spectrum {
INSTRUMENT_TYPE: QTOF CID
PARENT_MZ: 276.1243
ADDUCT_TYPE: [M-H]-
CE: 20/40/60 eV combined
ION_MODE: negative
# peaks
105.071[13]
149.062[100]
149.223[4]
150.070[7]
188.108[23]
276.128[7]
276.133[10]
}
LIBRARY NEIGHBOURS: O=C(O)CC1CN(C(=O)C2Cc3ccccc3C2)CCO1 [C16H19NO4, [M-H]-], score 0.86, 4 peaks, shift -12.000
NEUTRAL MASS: 277.1314
FORMULA: C15H19NO4
RDBE: 7
SMILES: Cc1ccc(C)c(C(=O)N2CCOC(CC(=O)O)C2)c1
